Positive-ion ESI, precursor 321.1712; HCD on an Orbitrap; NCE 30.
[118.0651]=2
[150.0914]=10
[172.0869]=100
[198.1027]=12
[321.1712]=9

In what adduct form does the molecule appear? [M+H]+
Provide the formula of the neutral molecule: C19H20N4O
Looking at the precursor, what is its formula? C19H21N4O+
What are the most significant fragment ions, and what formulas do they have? 198.1027 C12H12N3+, 172.0869 C10H10N3+, 150.0914 C9H12NO+
What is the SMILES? COc1ccccc1N1CCN(c2cnc3ccccc3n2)CC1
